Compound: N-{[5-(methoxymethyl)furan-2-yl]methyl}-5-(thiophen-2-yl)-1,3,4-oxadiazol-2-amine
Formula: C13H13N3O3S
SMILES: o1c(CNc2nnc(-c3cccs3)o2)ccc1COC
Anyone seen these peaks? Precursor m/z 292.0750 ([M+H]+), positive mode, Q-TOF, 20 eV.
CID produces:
85.050|0.04 97.065|0.29 [C6H9O+] 105.066|0.04 108.045|0.12 [C6H6NO+] 119.049|0.09 121.038|0.04 125.059|1.00 [C7H9O2+] 151.017|0.04 191.043|0.04 [C9H7N2O3+] 215.027|0.04 217.043|0.08 217.048|0.05 260.045|0.53 263.053|0.05
Ion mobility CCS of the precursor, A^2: 238.4
